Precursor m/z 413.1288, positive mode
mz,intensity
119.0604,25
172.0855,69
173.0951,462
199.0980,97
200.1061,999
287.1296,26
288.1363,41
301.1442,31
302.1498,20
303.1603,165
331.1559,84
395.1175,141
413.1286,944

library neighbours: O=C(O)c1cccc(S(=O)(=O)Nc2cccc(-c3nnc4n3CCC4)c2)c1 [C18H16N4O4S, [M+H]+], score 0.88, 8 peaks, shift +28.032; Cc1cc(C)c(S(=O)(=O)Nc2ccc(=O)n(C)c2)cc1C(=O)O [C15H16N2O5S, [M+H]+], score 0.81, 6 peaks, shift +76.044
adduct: [M+H]+
neutral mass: 412.1205
formula: C20H20N4O4S
precursor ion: C20H21N4O4S+
fragments: 395.1175 C20H19N4O3S+; 199.0980 C11H11N4+; 172.0855 C10H10N3+
smiles: Cc1cc(C(=O)O)cc(S(=O)(=O)Nc2cccc(-c3nnc4n3CCC4)c2)c1C
instrument: Bruker timsTOF Pro 2
collision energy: stepped 20/40/60 eV
ccs: 193.5
